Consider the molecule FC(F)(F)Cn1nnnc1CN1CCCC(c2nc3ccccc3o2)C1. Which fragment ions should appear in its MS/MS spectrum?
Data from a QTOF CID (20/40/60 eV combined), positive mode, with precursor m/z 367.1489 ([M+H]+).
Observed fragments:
	96.0813 | 6.1
	146.0607 | 33.9
	172.0766 | 14.5
	215.1194 | 100.0
	367.1503 | 7.4
